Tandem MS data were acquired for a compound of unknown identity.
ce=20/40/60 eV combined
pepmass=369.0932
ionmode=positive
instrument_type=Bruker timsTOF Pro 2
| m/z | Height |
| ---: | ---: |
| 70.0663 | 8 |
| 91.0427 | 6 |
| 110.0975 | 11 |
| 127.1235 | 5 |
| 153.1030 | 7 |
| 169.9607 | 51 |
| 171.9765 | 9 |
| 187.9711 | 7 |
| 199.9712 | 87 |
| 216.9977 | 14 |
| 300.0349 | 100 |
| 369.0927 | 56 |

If [M+H]+ is correct, the neutral compound is 369.0932 - 1.0073 = 368.0859 Da.
Elemental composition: C15H21BrN4O2, +3.1 ppm, RDBE 7.
Fragment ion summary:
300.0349 C11H15BrN3O2+, loss of C4H7N
216.9977 C7H10BrN2O+, loss of C8H12N2O
199.9712 C7H7BrNO+, loss of C8H15N3O
187.9711 C6H7BrNO+, loss of C9H15N3O
171.9765 C6H7BrN+, loss of C9H15N3O2
169.9607 C6H5BrN+, loss of C9H17N3O2
153.1030 C8H13N2O+, loss of C7H9BrN2O
110.0975 C7H12N+, loss of C8H10BrN3O2
70.0663 C4H8N+, loss of C11H14BrN3O2
Substructures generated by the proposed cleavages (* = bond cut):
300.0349 *CC(*)CNC(=O)NCc1cc(Br)cnc1OC
216.9977 *NCc1cc(Br)cnc1OC
199.9712 *Cc1cc(Br)cnc1OC
187.9711 *c1cc(Br)cnc1OC
The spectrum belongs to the C15H21BrN4O2 compound COc1ncc(Br)cc1CNC(=O)NCC1CCN1C1CC1.
